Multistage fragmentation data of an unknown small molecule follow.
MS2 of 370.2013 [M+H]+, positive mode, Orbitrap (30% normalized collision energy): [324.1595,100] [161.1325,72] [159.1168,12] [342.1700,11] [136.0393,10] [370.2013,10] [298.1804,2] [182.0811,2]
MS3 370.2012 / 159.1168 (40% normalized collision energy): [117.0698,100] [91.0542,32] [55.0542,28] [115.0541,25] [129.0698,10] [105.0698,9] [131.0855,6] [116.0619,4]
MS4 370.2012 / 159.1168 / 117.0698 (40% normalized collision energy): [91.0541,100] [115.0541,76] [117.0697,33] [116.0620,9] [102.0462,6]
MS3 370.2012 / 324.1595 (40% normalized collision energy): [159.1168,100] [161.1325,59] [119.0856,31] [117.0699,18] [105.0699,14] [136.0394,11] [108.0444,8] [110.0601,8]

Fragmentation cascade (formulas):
C22H28NO4+, minus C10H13NO4 gives C12H15+, minus C3H6 gives C9H9+
C22H28NO4+, minus C2H6O gives C20H22NO3+
Question: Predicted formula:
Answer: C22H27NO4
Question: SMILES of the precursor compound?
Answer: CCOC(=O)c1cc(NC(=O)C(C)c2ccc(CC(C)C)cc2)ccc1O
